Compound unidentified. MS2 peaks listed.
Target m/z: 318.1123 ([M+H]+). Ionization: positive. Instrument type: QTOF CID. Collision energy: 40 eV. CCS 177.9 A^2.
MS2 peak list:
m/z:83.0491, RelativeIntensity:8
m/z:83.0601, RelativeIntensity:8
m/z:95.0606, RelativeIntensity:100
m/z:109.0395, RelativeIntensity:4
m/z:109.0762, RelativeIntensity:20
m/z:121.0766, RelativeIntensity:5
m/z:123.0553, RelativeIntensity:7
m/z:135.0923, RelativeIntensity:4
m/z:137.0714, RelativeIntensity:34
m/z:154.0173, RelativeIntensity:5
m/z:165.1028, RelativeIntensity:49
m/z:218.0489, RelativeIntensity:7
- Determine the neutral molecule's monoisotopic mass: 317.1043
- Ion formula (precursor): C15H17ClN5O+
- What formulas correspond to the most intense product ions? 218.0489 C11H9ClN3+, 165.1028 C9H13N2O+, 137.0714 C7H9N2O+, 123.0553 C6H7N2O+, 109.0762 C6H9N2+, 95.0606 C5H7N2+, 83.0601 C4H7N2+, 83.0491 C5H7O+
- Can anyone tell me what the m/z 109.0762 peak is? C6H9N2+
- What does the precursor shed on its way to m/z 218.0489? C4H8N2O
- What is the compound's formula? C15H16ClN5O
- Total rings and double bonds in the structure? 10
- functional_groups: aniline nitrogen; nitrile; pyridine; pyrazole; aryl chloride
- Canonical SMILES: Cn1cc(C2OCCCC2Nc2ncc(C#N)cc2Cl)cn1
